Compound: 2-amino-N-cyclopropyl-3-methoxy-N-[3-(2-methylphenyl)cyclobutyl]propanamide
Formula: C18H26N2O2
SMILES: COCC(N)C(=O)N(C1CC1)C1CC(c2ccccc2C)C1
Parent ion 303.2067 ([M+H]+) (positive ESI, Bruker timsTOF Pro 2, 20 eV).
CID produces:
74.0611 75
145.1020 329
202.1598 999
303.2078 149
